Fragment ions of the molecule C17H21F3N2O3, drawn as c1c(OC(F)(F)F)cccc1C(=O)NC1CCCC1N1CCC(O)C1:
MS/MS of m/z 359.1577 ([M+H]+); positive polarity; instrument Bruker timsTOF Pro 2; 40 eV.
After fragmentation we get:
strong, over 30%	189.0169 [C8H4F3O2+]	206.0431 [C8H7F3NO2+]	272.0903 [C13H13F3NO2+]
weak, up to 5%	154.1238 [C9H16NO+]	161.0222	163.0377 [C7H6F3O+]
CCS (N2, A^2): 184.2
